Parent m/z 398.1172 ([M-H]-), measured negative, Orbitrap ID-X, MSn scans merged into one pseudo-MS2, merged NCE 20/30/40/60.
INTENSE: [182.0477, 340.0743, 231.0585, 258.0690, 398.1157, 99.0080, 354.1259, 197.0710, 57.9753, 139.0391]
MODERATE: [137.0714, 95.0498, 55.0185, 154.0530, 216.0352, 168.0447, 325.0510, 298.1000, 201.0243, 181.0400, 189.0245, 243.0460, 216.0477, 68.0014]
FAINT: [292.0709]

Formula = C20H21N3O4S
Smiles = C1(=O)CC(C(=O)Nc2nc(-c3c(C)[nH]c4ccc(OC)cc34)cs2)C(C)(C)O1
